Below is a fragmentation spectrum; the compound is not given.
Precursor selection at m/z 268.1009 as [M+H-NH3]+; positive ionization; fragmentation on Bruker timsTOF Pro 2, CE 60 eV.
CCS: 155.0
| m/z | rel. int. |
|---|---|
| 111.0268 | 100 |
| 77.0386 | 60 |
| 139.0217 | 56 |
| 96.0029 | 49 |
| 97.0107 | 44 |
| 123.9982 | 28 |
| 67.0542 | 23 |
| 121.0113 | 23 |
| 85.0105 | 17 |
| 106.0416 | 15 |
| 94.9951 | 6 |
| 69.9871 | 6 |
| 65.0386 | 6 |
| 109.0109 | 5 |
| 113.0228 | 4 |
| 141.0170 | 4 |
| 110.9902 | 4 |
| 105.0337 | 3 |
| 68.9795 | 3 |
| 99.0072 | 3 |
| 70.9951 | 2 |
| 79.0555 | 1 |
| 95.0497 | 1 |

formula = C13H20N2O3S
smiles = CCc1ccsc1C(=O)N(CCOC)C(C)C(N)=O
